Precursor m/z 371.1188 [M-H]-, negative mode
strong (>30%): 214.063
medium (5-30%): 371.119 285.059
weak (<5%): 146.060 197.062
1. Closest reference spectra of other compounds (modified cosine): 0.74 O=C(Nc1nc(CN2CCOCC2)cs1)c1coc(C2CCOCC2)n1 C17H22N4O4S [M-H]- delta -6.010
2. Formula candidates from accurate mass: C18H20N4O3S (+1.2 ppm), C17H22ClF5O (-5.0 ppm), C18H23ClF2N2S (+6.0 ppm), C17H25Cl2F3O (+7.0 ppm); 110 CHNOPSFCl formulas within 10 ppm
3. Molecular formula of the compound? C18H20N4O3S
4. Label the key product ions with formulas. 146.060 C9H8NO-
5. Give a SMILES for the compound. O=C1CCc2cc(C(=O)Nc3nc(CN4CCOCC4)cs3)ccc2N1
6. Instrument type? Bruker timsTOF Pro 2
7. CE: 40 eV
8. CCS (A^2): 200.8
